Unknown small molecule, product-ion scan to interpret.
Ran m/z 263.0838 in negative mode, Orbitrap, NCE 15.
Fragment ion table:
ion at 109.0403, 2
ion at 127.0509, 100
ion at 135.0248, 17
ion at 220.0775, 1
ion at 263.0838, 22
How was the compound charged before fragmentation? [M-H]-. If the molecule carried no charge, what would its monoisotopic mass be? 264.0910. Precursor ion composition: C13H12FN2O3-. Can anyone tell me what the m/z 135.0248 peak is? C8H4FO-. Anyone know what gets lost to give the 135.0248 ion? C5H8N2O2. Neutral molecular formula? C13H13FN2O3. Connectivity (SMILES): O=C1CCC(NC(=O)Cc2ccc(F)cc2)C(=O)N1.
